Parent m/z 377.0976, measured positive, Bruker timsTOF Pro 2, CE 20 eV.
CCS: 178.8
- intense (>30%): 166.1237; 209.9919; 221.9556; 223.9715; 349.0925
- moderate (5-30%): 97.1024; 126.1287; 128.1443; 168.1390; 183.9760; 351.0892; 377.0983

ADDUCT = [M+H]+
PRECURSOR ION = C17H22BrN4O+
FRAGMENTS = 128.1443 C8H18N+; 126.1287 C8H16N+; 97.1024 C7H13+
FORMULA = C17H21BrN4O
SMILES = CN(CC1CCCCC1)C(=O)c1cn(-c2ccccc2Br)nn1
NAME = 1-(2-bromophenyl)-N-(cyclohexylmethyl)-N-methyl-1H-1,2,3-triazole-4-carboxamide
